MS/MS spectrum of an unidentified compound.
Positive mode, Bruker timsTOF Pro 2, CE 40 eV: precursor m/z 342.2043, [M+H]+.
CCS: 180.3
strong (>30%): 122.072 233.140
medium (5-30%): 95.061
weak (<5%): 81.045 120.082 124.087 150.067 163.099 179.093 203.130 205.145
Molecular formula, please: C17H23N7O
Compound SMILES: CNc1nc(C)cc(C(=O)N2CCCC2Cn2cc(C3CC3)nn2)n1
